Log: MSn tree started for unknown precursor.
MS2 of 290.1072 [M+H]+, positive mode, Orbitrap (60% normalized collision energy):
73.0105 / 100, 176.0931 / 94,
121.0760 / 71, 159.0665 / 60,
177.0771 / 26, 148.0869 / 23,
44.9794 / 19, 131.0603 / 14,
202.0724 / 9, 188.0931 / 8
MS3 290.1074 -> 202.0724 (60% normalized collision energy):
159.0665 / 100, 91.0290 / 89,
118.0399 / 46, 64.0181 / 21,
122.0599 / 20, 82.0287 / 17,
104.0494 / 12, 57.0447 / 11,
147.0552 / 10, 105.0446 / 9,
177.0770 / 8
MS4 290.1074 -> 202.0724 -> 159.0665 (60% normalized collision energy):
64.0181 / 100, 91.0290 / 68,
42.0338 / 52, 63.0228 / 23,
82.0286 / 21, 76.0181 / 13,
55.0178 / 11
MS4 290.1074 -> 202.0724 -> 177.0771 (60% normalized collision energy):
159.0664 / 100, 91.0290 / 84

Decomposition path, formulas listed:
C13H16N5OS+ -(C4H8S)-> C9H8N5O+ -(CHNO)-> C8H7N4+
- Empirical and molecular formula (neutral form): C13H15N5OS
- Please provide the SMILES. S1CC(CC(=O)Nc2cc(-c3n[nH]c(C)n3)ccn2)C1
